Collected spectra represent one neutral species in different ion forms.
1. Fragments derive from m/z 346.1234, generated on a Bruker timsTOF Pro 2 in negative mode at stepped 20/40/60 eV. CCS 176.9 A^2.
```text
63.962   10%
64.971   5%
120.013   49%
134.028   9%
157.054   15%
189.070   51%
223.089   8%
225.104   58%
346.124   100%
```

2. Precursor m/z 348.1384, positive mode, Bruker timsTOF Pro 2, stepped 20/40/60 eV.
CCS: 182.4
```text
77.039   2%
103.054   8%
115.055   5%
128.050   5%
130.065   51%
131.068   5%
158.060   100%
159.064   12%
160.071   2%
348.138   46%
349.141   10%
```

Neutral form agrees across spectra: 347.1307 from 346.1234 as [M-H]-, 347.1311 from 348.1384 as [M+H]+.
1. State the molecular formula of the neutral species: C17H21N3O3S
2. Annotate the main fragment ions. from the [M-H]- precursor, 225.104 C14H13N2O-; 189.070 C7H13N2O2S-; 157.054 C10H7NO-; 120.013 C3H6NO2S-; 63.962 O2S-
3. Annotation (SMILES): O=c1[nH]c2ccccc2cc1CN1CCC(S(=O)(=O)NC2CC2)C1
